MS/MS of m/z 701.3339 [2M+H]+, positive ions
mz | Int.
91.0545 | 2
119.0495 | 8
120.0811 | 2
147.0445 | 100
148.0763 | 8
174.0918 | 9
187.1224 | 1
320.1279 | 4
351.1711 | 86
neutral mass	350.1630
formula	C21H22N2O3
groups	amide, benzene ring
smiles	CNC(=O)c1ccc(CN(C(=O)c2ccc3c(c2)COC3)C2CC2)cc1
instrument	Bruker timsTOF Pro 2
collision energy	20/40/60 eV combined
ccs	257.9
